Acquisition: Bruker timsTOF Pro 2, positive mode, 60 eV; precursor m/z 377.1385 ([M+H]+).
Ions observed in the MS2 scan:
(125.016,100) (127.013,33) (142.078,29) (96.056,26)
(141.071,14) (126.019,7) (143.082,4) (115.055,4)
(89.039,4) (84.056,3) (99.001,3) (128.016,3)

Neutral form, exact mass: 376.1302. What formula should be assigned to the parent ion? C18H22ClN4O3+. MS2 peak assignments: 142.078 C11H10+; 141.071 C11H9+; 125.016 C7H6Cl+; 115.055 C9H7+; 96.056 C4H6N3+; 89.039 C7H5+. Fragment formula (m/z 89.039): C7H5+. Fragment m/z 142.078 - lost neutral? C7H12ClN4O3. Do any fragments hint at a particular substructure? 125.016 = chlorobenzyl. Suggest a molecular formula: C18H21ClN4O3. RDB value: 10. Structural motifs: carboxylic acid; amide; benzene ring; aryl chloride. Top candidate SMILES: Cc1nnc2n1CC(C(=O)O)N(C(=O)CC(C)Cc1ccc(Cl)cc1)C2. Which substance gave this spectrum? 7-[4-(4-chlorophenyl)-3-methylbutanoyl]-3-methyl-5H,6H,7H,8H-[1,2,4]triazolo[4,3-a]pyrazine-6-carboxylic acid.
